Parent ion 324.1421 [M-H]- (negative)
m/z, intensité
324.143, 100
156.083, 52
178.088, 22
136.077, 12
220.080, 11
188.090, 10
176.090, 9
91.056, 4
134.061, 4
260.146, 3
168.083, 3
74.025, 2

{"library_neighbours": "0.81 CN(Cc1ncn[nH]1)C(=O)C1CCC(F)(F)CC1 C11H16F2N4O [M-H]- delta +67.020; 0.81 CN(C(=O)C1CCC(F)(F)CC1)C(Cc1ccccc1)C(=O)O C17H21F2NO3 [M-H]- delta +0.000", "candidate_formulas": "C17H21F2NO3 (+1.3 ppm), C20H23NOS (-2.0 ppm), C14H22F3NO4 (-2.2 ppm), C7H19F4N7O3 (+2.5 ppm), C23H19NO (+8.3 ppm); 33 CHNOPSFCl formulas within 10 ppm", "formula": "C17H21F2NO3", "smiles": "O=C(O)CN(CCc1ccccc1)C(=O)C1CCC(F)(F)CC1", "name": "2-[1-(4,4-difluorocyclohexyl)-N-(2-phenylethyl)formamido]acetic acid", "instrument": "Bruker timsTOF Pro 2", "collision_energy": "20/40/60 eV combined", "ccs": "179.9"}
